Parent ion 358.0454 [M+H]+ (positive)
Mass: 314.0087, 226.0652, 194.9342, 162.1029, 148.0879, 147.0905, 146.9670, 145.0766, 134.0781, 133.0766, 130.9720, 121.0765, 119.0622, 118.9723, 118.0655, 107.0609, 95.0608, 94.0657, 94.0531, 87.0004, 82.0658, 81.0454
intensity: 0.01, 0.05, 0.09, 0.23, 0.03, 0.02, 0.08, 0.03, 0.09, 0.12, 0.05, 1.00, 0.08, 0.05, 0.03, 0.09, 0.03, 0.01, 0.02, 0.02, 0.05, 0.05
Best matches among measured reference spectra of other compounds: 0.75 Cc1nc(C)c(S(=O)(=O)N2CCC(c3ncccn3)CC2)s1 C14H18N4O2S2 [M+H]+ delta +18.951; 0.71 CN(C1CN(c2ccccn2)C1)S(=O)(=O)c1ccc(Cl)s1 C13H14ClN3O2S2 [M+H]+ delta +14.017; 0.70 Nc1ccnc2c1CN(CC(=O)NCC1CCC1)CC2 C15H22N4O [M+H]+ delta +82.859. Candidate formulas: C14H16ClN3O2S2 (+2.5 ppm), C8H17F2NO8S2 (+4.9 ppm), C18H12ClNO5 (-6.4 ppm), C9H14ClFN5O5P (-6.7 ppm), C9H5F6N7O2 (-7.8 ppm); 135 CHNOPSFCl formulas within 10 ppm. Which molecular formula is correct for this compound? C14H16ClN3O2S2. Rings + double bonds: 8. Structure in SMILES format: n1cnccc1C1CCN(S(=O)(=O)c2cc(C)c(Cl)s2)CC1. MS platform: Bruker timsTOF Pro 2. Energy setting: 40 eV. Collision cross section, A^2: 178.4.
